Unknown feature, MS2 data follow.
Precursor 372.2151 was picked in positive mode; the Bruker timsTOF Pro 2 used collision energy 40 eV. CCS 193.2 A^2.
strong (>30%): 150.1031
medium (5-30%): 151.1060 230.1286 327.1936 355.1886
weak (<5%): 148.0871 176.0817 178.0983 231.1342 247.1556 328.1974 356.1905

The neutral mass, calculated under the [M+H]+ assumption, is 372.2151 - 1.0073 = 371.2078 Da.
Against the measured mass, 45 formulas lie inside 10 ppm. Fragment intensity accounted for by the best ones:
C20H28F3NO2 +1.6 ppm, 91%
C18H25N7O2 +2.3 ppm, 98%
C16H35FNO3PS +5.1 ppm, 98%
C19H34NO2PS +8.2 ppm, 94%
Parsimony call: C18H25N7O2 (+2.3 ppm, RDBE 10) beats C16H35FNO3PS, which covers the fragments equally but needs more heteroatom kinds.
Assign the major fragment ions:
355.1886 C18H23N6O2+, loss of ammonia (H3N)
327.1936 C17H23N6O+, loss of formamide (or NH3 + CO) (CH3NO)
247.1556 C13H19N4O+, loss of C5H7N3O
230.1286 C13H16N3O+, loss of C5H10N4O
150.1031 C8H12N3+, loss of C10H14N4O2
It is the C18H25N7O2 compound drawn as Cn1cc(N2CCCC(N3CCCC(c4cc(C(N)=O)[nH]n4)C3)C2=O)cn1.
